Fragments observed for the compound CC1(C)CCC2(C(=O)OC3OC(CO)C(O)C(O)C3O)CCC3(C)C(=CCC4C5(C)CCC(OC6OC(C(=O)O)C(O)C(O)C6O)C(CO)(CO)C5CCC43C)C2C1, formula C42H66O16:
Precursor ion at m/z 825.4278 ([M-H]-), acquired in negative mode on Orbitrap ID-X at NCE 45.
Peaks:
| m/z | rel. int. |
|---|---|
| 113.0241 | 100 |
| 75.0084 | 100 |
| 85.0291 | 77 |
| 71.0135 | 59 |
| 59.0134 | 20 |
| 99.0084 | 20 |
| 87.0085 | 20 |
| 487.3407 | 19 |
| 175.0246 | 12 |
| 219.1385 | 11 |
| 439.3220 | 11 |
| 72.9929 | 10 |
| 116.0112 | 10 |
